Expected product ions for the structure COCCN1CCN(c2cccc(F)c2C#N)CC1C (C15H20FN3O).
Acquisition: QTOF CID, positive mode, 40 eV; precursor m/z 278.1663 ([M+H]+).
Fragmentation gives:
- 147.036(100) <C8H4FN2+>
- 175.067(88) <C10H8FN2+>
- 163.067(59) <C9H8FN2+>
- 216.093(55) <C12H11FN3+>
- 70.066(49) <C4H8N+>
- 231.117(41)
- 203.089(38)
- 217.101(29)
- 102.092(28) <C5H12NO+>
- 149.053(27) <C8H6FN2+>
- 202.079(24) <C11H9FN3+>
- 162.064(23)
- 177.082(20) <C10H10FN2+>
- 148.056(18) <C9H7FN+>
- 161.051(17) <C9H6FN2+>
- 187.068(16) <C11H8FN2+>
- 189.082(16) <C11H10FN2+>
- 246.140(15) <C14H17FN3+>
